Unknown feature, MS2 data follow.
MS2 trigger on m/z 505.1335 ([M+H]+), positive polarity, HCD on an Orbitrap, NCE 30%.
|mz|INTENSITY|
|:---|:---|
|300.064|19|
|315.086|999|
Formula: C24H24O12
Smiles: COC(=O)C1OC(Oc2cc3oc(-c4ccc(OC)cc4)cc(=O)c3c(O)c2OC)C(O)C(O)C1O
Name: Comanthosid A
